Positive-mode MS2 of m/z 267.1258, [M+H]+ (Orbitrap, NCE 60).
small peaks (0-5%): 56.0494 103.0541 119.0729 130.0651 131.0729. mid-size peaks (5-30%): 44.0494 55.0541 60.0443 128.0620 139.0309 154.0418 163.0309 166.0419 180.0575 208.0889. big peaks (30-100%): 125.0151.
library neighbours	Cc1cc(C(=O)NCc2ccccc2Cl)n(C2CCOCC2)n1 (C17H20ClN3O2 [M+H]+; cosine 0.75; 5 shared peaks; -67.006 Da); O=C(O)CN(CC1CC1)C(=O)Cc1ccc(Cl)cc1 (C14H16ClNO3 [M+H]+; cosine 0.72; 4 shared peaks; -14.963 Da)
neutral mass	266.1186
formula	C14H19ClN2O
rdbe	6
smiles	CC(=O)NC1CCNC(Cc2ccc(Cl)cc2)C1
